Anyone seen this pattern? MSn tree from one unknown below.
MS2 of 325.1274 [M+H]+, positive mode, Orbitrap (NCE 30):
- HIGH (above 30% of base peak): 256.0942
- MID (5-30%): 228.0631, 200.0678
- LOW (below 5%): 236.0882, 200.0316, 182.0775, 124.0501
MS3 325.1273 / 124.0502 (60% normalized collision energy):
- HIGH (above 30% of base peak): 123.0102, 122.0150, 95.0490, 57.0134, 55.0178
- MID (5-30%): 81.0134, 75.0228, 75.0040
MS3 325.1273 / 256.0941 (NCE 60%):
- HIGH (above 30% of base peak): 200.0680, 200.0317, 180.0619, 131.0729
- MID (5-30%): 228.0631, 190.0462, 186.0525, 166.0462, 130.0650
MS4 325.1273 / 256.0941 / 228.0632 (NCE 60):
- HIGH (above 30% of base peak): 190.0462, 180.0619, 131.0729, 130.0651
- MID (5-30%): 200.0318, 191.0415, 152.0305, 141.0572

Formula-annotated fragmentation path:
C15H16F3N4O+, minus C10H10F3N gives C5H6N3O+
C15H16F3N4O+, minus C2H3N3 gives C13H13F3NO+, minus C2H4 gives C11H9F3NO+
Q: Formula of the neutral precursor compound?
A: C15H15F3N4O
Q: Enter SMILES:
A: O=C(CCn1ccnn1)N1CCCc2cc(C(F)(F)F)ccc21
